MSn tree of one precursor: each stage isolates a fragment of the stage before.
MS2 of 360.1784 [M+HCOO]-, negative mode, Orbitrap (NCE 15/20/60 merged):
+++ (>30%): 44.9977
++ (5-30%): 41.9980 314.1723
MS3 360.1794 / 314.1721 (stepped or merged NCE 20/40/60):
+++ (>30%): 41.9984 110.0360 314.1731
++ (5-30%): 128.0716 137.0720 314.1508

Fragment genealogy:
C16H22N7O3-, minus CH2O2 gives C15H20N7O-
- State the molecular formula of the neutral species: C15H21N7O
- Structure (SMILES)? n1nc2n(c1CN(C)c1ccnc(C(C)(C)C)n1)CCNC2=O
